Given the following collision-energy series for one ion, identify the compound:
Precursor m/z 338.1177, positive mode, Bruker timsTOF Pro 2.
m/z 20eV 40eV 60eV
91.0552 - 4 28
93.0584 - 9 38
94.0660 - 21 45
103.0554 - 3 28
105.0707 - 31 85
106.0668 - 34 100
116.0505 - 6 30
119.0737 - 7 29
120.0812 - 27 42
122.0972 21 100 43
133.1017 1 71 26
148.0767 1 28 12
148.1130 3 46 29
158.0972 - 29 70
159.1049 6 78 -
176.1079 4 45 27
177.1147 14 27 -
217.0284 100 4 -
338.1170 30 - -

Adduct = [M+H]+
Fragments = 177.1147 C11H15NO+, 176.1079 C11H14NO+, 159.1049 C11H13N+, 158.0972 C11H12N+, 148.1130 C10H14N+, 148.0767 C9H10NO+, 122.0972 C8H12N+, 120.0812 C8H10N+
Formula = C15H19N3O4S
Smiles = c1cc(NC(=O)C(C)S(=O)(=O)Cc2noc(C)n2)ccc1CC
